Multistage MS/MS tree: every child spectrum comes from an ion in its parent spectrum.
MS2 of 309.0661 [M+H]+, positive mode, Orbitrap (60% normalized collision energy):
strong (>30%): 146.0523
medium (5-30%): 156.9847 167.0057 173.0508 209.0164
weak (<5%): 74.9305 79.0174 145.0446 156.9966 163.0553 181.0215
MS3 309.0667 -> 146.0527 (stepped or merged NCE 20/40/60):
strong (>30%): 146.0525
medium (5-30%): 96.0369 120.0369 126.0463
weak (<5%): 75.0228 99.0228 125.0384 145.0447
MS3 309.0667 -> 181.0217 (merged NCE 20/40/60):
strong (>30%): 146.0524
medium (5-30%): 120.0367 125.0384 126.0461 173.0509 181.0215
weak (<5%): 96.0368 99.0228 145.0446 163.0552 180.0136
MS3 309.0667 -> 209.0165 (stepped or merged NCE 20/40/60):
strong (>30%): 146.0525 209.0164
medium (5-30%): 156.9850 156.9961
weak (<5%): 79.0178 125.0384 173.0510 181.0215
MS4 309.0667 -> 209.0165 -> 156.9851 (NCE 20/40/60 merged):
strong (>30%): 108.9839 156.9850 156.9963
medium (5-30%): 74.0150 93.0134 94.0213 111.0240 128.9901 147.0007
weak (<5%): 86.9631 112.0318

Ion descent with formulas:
C12H11ClFN6O+ -(C2H4ClN6O)-> C10H7F+
C12H11ClFN6O+ -(C2H4N6O)-> C10H7ClF+
C12H11ClFN6O+ -(CH4N6)-> C11H7ClFO+
FORMULA	C12H10ClFN6O
SMILES	Nc1nnnn1NCc1ccc(-c2ccc(F)c(Cl)c2)o1
